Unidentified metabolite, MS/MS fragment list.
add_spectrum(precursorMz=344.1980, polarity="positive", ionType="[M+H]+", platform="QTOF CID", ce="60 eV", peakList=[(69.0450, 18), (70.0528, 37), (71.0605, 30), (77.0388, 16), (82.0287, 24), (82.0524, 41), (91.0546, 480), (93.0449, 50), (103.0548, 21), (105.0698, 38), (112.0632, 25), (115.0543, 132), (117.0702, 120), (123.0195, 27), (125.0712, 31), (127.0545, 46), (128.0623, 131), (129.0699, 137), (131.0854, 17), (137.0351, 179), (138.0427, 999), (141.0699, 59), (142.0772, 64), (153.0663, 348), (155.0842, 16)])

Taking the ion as [M+H]+, the neutral mass is 344.1980 - 1.0073 = 343.1907 Da.
The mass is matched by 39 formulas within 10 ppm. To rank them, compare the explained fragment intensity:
C19H25N3O3 +3.3 ppm, 97%
C12H22FN9O2 +7.8 ppm, 96%
C13H26N7O2P +6.3 ppm, 94%
The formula C19H25N3O3 best accounts for the observed fragments, at +3.3 ppm and RDBE 9.
Breaking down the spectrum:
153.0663 C7H9N2O2+, loss of C12H17NO
138.0427 C6H6N2O2+, loss of C13H20NO
137.0351 C6H5N2O2+, loss of C13H21NO
129.0699 C10H9+, loss of C9H17N3O3
128.0623 C10H8+, loss of C9H18N3O3
115.0543 C9H7+, loss of C10H19N3O3
91.0546 C7H7+, loss of C12H19N3O3; benzyl/tropylium
Assign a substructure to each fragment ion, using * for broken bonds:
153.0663 *C(=O)c1c(C)nn(C)c1OC
115.0543 *CCC(*)c1ccccc1
91.0546 *C(*)c1ccccc1
Result: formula C19H25N3O3, SMILES COc1c(C(=O)N2CCC(c3ccccc3)C(CO)C2)c(C)nn1C
Configuration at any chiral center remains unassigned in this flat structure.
